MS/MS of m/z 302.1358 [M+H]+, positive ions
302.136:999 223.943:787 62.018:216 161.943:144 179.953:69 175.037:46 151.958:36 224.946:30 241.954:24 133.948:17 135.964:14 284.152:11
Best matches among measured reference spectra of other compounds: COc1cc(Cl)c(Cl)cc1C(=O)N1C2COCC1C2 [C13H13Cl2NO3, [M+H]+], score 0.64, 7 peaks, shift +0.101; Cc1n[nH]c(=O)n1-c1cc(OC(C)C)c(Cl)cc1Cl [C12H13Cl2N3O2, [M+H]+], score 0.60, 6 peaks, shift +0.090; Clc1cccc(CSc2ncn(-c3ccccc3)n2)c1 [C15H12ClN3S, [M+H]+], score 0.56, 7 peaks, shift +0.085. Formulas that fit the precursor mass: C9H20FN3O7 (0.0 ppm), C15H18F3NO2 (-1.5 ppm), C10H16FN7O3 (-4.5 ppm); 17 CHNOPSFCl formulas within 5 ppm. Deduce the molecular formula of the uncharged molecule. C15H18F3NO2. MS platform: Orbitrap ID-X. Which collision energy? NCE 20%.
